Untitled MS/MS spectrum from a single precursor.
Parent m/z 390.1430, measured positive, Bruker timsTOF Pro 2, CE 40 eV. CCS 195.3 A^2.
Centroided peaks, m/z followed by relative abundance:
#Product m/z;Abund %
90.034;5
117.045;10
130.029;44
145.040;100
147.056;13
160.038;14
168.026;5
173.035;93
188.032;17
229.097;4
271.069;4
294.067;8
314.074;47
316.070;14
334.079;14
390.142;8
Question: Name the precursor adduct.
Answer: [M+H]+
Question: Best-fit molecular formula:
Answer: C20H18F3N3O2
Question: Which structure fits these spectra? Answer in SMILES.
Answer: CCCCn1nc(C(=O)Nc2cccc(C(F)(F)F)c2)c2ccccc2c1=O
Question: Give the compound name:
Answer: 3-butyl-4-oxo-N-[3-(trifluoromethyl)phenyl]-3,4-dihydrophthalazine-1-carboxamide
